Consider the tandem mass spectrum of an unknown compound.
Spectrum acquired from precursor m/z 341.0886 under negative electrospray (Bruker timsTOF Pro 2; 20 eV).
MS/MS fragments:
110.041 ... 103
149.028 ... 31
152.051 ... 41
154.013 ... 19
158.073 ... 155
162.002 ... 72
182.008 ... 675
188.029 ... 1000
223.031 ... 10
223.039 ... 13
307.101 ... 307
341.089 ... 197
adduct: [M-H]-
precursor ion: C17H14FN4OS-
formula: C17H15FN4OS
smiles: Nc1nc(CSCC(=O)Nc2cccc(F)c2)nc2ccccc12
